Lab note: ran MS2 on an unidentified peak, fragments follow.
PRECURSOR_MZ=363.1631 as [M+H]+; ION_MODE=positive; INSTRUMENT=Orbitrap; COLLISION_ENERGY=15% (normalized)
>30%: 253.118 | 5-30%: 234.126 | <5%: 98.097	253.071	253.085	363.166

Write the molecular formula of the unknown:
C18H20F2N4O2
Identify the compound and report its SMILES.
Cc1cnc(OCC2CCCN(C(=O)Nc3c(F)cccc3F)C2)nc1
